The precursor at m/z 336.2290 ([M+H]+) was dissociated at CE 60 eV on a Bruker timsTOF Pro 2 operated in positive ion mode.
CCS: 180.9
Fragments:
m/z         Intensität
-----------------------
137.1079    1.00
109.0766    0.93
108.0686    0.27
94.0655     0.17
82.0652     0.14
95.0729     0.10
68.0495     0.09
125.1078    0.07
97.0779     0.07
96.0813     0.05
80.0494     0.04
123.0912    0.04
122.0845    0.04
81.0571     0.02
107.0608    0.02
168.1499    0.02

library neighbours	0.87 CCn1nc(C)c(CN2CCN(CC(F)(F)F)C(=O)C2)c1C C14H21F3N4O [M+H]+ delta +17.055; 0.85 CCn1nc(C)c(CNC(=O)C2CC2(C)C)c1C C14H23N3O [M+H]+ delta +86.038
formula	C18H29N3O3
precursor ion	C18H30N3O3+
smiles	CC1(C)C(C)(C)C1(C(=O)O)C(=O)N(C)Cc1c(C)nn(CC)c1C
